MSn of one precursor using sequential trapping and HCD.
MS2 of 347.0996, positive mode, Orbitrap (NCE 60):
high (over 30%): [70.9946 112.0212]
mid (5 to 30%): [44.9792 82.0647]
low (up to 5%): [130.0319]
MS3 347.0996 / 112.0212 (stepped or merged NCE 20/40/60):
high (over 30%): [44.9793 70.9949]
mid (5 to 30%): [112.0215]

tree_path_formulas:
C16H19N4OS2+, minus C11H13N3OS gives C5H6NS+
adduct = [M+H]+
formula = C16H18N4OS2
smiles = Cc1nc(CN2CCC(c3nnc(-c4ccsc4)o3)CC2)cs1
